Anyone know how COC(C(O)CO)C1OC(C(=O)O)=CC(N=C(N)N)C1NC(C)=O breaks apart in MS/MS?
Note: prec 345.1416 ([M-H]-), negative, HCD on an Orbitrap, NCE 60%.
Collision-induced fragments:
41.0141|0.577 CHN2-, 41.9981|0.883 CNO-, 58.0293|1.000 C2H4NO-, 94.0293|0.712, 98.0606|0.587 C5H8NO-, 108.0449|0.703 C6H6NO-, 110.0606|0.994 C6H8NO-, 120.0449|0.781 C7H6NO-
